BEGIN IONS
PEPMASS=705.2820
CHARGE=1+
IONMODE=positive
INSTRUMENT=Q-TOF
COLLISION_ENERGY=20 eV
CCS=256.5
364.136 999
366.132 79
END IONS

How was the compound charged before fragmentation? [2M+Na]+. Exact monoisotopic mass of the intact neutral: 341.1461. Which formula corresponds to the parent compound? C17H24FNO3S. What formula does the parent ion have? C34H48F2N2NaO6S2+.
